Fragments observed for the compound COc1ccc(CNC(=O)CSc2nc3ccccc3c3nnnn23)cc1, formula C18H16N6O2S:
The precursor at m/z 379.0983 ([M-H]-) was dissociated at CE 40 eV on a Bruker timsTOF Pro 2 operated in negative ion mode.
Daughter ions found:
118.030:61[C7H4NO-] 142.041:100 146.007:38[C8H4NS-] 147.015:47[C8H5NS-] 148.023:43[C8H6NS-] 156.044:76 160.023:31[C9H6NS-] 173.018:53 174.013:17 202.020:15[C8H4N5S-] 233.073:49 266.052:30
